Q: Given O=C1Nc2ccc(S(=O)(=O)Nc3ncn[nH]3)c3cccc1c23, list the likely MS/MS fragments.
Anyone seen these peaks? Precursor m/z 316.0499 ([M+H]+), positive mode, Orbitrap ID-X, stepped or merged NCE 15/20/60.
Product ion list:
HIGH (above 30% of base peak): 184.039	186.055	232.006. MID (5-30%): 140.049	168.044	316.050. LOW (below 5%): 156.044	172.039	196.051.
